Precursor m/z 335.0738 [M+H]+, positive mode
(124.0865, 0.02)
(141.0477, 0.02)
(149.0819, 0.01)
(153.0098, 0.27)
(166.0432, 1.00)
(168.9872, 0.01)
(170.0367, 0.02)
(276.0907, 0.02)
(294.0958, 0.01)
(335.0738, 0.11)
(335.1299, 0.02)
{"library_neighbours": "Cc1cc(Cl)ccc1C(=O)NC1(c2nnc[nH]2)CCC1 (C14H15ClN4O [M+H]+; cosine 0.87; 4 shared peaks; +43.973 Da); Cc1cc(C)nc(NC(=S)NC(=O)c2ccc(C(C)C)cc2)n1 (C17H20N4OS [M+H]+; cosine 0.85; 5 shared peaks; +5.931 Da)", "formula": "C15H15ClN4OS", "fragments": "166.0432 C7H8N3S+; 153.0098 C8H6ClO+", "groups": "amide; benzene ring; pyrimidine; aryl chloride", "smiles": "Cc1ccc(C(=O)NC(=S)Nc2nc(C)cc(C)n2)c(Cl)c1", "instrument": "Orbitrap ID-X", "collision_energy": "20% (normalized)"}
